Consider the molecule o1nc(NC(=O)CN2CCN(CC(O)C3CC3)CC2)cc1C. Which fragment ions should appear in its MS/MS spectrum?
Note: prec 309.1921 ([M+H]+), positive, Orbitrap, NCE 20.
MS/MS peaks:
HIGH (> 30 %): 309.192 291.181 | MID (5–30 %): 193.133 183.148 165.138 152.130
